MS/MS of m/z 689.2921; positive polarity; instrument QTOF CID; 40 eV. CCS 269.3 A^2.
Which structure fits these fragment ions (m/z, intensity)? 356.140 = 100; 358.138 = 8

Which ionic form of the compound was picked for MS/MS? [2M+Na]+. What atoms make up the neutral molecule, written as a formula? C17H23N3O2S. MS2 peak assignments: 356.140 C17H23N3NaO2S+.
